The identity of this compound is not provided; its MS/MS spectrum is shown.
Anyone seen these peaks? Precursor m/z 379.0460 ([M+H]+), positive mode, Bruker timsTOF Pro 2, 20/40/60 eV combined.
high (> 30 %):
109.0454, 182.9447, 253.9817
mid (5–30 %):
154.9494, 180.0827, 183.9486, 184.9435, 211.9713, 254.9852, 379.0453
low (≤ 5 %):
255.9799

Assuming [M+H]+, what neutral mass results? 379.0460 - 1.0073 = 378.0387 Da.
The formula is C17H16BrFN2O2 (+2.1 ppm, RDBE 10).
What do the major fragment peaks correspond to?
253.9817 C10H9BrNO2+, loss of C7H8FN
180.0827 C10H11FNO+, loss of C7H6BrNO
154.9494 C6H4Br+, loss of C11H13FN2O2
109.0454 C7H6F+, loss of C10H11BrN2O2; fluorobenzyl
Substructure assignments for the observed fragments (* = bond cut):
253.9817 *C(=O)CCNC(=O)c1ccc(Br)cc1
180.0827 *CCC(=O)NCc1ccc(F)cc1
154.9494 *c1ccc(Br)cc1
109.0454 *Cc1ccc(F)cc1
Formula C17H16BrFN2O2 - structure O=C(NCCC(=O)NCc1ccc(F)cc1)c1ccc(Br)cc1.
